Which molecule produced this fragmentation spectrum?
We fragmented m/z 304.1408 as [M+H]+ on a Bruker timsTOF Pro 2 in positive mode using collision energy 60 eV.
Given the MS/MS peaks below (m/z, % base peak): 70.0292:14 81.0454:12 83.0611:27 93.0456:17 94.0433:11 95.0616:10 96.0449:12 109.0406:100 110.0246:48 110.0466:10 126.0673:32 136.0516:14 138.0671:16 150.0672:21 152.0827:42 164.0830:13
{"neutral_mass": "303.1331", "formula": "C14H17N5O3", "groups": "amide, methoxy, aniline nitrogen, piperazine, pyrimidine", "name": "4-methoxy-2-[4-(5-methyl-1,2-oxazole-3-carbonyl)piperazin-1-yl]pyrimidine", "smiles": "COc1ccnc(N2CCN(C(=O)c3cc(C)on3)CC2)n1"}
